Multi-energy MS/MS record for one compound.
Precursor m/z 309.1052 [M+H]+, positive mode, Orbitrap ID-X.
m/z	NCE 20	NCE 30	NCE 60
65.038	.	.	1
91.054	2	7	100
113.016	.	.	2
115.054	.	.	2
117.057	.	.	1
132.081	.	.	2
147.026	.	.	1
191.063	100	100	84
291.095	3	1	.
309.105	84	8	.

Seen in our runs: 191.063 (C10H11N2S+) tops the low-energy scan, 91.054 (C7H7+) tops the high-energy scan.
1. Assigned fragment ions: 191.063 C10H11N2S+; 91.054 C7H7+
2. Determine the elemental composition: C18H16N2OS
3. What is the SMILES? C(C(=O)Nc1ncc(Cc2ccccc2)s1)c1ccccc1
